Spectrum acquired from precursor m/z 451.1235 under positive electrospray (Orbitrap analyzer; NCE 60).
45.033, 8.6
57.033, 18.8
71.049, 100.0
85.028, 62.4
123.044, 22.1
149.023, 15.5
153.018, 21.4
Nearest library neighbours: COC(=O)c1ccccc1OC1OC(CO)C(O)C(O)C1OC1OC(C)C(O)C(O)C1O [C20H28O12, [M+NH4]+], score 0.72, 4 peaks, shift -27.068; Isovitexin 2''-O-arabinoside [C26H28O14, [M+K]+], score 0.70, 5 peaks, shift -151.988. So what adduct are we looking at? [M+H]+. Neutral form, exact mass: 450.1162. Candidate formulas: C21H22O11 (0.0 ppm), C21H21F3N4S2 (+0.6 ppm), C14H19FN6O10 (+3.5 ppm), C13H20ClF5N8S (+4.9 ppm); 158 CHNOPSFCl formulas within 5 ppm. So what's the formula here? C21H22O11. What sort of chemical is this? Flavonoids / Flavonoid glycosides. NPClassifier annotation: Shikimates and Phenylpropanoids; Flavonoids; Dihydroflavonols. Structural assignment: CC1OC(OC2C(=O)c3c(O)cc(O)cc3OC2c2ccc(O)c(O)c2)C(O)C(O)C1O. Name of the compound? Astilbin. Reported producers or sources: Smilax glabra, Vitis vinifera and others.
